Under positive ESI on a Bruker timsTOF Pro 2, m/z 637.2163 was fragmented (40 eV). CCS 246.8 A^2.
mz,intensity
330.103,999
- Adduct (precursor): [2M+Na]+
- Assigned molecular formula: C15H15F2N3O2
- Which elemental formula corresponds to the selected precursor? C30H30F4N6NaO4+
